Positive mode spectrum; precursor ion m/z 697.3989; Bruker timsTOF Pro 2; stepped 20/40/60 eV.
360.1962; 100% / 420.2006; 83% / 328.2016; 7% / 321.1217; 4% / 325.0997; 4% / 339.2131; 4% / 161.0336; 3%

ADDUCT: [2M+Na]+
NEUTRAL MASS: 337.2053
FORMULA: C19H28FNO3
RDBE: 6
